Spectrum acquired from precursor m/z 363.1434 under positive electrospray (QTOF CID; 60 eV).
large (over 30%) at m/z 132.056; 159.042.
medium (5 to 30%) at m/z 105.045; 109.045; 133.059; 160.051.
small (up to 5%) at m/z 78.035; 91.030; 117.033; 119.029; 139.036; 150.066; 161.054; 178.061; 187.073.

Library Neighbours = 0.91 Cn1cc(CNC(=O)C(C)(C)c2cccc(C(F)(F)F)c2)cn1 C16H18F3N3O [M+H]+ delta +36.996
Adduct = [M+H]+
Formula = C18H17F3N4O
Groups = amide, benzene ring, pyridine, imidazole, trifluoromethyl
Smiles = Cn1cnc2c(C(=O)NC(C)(C)c3ccc(C(F)(F)F)cc3)ccnc21
Name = 3-methyl-N-{2-[4-(trifluoromethyl)phenyl]propan-2-yl}-3H-imidazo[4,5-b]pyridine-7-carboxamide
